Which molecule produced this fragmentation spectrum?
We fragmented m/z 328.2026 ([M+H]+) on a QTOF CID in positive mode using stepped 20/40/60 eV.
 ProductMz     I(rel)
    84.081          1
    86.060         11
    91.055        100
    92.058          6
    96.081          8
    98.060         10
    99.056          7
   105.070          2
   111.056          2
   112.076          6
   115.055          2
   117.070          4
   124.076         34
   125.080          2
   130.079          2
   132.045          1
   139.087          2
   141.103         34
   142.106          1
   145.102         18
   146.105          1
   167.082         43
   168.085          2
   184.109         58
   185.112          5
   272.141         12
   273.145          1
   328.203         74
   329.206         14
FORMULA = C19H25N3O2
NAME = N-(2-cyclopropyl-1-phenylethyl)-3-(2-oxopyrrolidin-1-yl)azetidine-1-carboxamide
SMILES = O=C(NC(CC1CC1)c1ccccc1)N1CC(N2CCCC2=O)C1
